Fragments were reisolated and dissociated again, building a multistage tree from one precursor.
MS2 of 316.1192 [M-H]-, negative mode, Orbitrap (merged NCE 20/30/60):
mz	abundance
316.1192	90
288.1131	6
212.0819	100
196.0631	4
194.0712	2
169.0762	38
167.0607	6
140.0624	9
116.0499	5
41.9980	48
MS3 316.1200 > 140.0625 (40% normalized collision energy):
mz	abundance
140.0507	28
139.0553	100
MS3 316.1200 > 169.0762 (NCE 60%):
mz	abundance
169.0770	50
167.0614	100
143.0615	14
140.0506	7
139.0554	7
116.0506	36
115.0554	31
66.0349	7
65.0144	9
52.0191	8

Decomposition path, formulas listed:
C18H14N5O- -(C7H5N3O)-> C11H9N2-
1. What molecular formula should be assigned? C18H15N5O
2. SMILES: O=C(NN=Cc1cccnc1)c1[nH]nc2c1CCc1ccccc1-2
